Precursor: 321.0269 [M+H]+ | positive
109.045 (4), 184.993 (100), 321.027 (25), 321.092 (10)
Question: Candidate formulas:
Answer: C13H9N2O6P (-0.6 ppm), C15H10ClFN2OS (+3.1 ppm), C8H12F3N2O4PS (-3.5 ppm), C7H15Cl2N4O4P (-3.7 ppm); 44 CHNOPSFCl formulas within 5 ppm
Question: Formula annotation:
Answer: C15H10ClFN2OS
Question: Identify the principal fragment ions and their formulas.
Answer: 184.993 C7H6ClN2S+; 109.045 C7H6F+
Question: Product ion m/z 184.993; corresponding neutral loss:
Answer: C8H5FO
Question: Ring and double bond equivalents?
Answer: 11
Question: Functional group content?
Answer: amide; benzene ring; thiazole; aryl fluoride; aryl chloride
Question: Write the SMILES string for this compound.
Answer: O=C(Cc1ccc(F)cc1)Nc1nc2c(Cl)cccc2s1
Question: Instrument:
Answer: Orbitrap ID-X
Question: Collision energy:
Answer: 20% (normalized)
